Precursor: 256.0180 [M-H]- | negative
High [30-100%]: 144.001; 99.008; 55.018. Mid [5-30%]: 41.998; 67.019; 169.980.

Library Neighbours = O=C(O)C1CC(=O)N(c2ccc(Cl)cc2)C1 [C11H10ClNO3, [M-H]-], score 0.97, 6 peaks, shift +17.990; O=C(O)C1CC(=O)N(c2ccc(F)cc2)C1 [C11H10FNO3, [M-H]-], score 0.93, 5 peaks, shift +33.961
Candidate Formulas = C11H9ClFNO3 (-0.9 ppm), C7H8ClN7S (+0.9 ppm), C10HF2N7 (-3.4 ppm); 15 CHNOPSFCl formulas within 5 ppm
Formula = C11H9ClFNO3
Precursor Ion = C11H8ClFNO3-
Rdbe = 7
Smiles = O=C(O)C1CC(=O)N(c2ccc(Cl)c(F)c2)C1
Instrument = Orbitrap ID-X
Collision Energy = 60% (normalized)
